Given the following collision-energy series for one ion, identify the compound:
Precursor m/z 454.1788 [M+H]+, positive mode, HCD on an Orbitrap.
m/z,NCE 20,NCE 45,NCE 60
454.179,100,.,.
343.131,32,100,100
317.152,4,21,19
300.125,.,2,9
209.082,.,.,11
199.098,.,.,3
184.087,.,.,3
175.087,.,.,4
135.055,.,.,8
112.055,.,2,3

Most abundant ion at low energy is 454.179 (C25H21FN7O+); at high energy it is 343.131 (C19H15N6O+).
Fragments: 343.131 C19H15N6O+, 209.082 C12H9N4+
Formula: C25H20FN7O
Name: SP-96
Smiles: N(c1cccc(NC(=O)Nc2cccc(F)c2)c1)c1ncnc2cc(-c3cnn(C)c3)ccc12
